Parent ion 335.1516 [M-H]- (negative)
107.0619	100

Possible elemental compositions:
C19H20N4O2 (+0.7 ppm), C16H21FN4O3 (-2.7 ppm), C11H24N6O4S (+2.7 ppm), C10H23F3N4O5 (-9.5 ppm); 44 CHNOPSFCl formulas within 10 ppm
Molecular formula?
C19H20N4O2
Product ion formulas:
107.0619 C6H7N2-
Annotated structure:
C(=O)(CCNC(=O)c1cn(C)c2ccccc12)Nc1ccc(C)cn1
MS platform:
Bruker timsTOF Pro 2
CE:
60 eV
Collision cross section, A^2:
185.0
